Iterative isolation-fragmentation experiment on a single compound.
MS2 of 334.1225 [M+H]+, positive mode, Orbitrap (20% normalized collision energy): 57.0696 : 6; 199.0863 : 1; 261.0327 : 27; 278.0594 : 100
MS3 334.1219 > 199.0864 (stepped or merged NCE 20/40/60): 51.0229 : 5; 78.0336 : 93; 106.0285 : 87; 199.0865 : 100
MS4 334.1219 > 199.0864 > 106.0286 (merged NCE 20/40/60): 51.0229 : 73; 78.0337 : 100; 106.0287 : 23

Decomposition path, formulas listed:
C16H20N3O3S+ -(C4H9NO2S)-> C12H11N2O+ -(C6H7N)-> C6H4NO+
Formula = C16H19N3O3S
Smiles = CC(C)(C)NS(=O)(=O)c1ccc(NC(=O)c2ccncc2)cc1
